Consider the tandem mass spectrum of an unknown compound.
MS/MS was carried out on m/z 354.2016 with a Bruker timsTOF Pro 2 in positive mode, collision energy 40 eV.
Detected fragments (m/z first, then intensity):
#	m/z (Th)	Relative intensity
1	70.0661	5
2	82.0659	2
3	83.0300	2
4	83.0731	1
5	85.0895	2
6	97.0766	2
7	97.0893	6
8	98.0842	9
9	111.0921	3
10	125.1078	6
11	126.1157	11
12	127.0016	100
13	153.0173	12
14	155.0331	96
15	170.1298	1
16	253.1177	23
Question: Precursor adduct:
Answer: [M+H]+
Question: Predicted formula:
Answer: C18H28FN3OS
Question: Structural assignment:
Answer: c1cc(F)ccc1SCCN1CCN(CC(=O)NC(C)(C)C)CC1
